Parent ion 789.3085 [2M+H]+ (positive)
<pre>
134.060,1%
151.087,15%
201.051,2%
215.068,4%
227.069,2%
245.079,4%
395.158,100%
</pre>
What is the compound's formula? C20H21F3N2O3
Any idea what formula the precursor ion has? C40H43F6N4O6+
rdbe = 10
Substructure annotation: amide; benzene ring; pyridine; trifluoromethyl
Proposed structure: Cc1ccncc1CC(=O)NC1(c2cccc(OC(F)(F)F)c2)CCOCC1
Instrument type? Bruker timsTOF Pro 2
Which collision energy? stepped 20/40/60 eV
CCS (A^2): 259.1
